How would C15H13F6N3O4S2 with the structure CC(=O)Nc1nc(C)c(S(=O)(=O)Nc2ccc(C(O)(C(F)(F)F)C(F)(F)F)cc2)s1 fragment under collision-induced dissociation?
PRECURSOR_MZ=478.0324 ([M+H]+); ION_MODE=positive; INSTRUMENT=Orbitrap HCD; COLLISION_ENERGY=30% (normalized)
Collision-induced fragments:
113.016 4
114.024 8
129.011 5
176.978 17
218.989 3
436.022 100
478.032 15
